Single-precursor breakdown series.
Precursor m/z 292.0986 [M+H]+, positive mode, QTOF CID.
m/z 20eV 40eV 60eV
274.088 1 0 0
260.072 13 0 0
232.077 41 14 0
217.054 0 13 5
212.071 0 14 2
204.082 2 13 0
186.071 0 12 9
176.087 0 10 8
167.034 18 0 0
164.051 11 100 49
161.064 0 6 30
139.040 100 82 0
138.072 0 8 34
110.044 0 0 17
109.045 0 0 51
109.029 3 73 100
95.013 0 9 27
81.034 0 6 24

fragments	260.072 C14H11FNO3+; 232.077 C13H11FNO2+; 217.054 C12H8FNO2+; 212.071 C13H10NO2+; 204.082 C12H11FNO+; 186.071 C12H9FN+; 176.087 C11H11FN+; 167.034 C8H7O4+
formula	C15H14FNO4
smiles	N(C(=O)c1ccoc1CC(=O)OC)c1ccc(C)c(F)c1
